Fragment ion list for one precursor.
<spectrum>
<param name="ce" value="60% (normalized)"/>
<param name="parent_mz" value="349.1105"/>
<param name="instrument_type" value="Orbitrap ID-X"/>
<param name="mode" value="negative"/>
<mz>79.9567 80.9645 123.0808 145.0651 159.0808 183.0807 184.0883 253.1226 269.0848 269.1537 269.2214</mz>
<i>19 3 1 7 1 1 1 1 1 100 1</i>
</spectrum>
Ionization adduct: [M-H]-. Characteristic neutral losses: O3S (sulfur trioxide) to 269.1537. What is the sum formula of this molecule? C18H22O5S. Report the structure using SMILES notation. CC12CCC3c4ccc(OS(=O)(=O)O)cc4CCC3C1CCC2=O. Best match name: Estrone sulfate. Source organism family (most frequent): Hominidae.
